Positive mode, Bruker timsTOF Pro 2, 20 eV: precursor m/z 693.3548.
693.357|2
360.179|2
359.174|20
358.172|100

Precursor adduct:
[2M+Na]+
What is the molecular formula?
C15H24F3N3O2
Elemental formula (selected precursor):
C30H48F6N6NaO4+
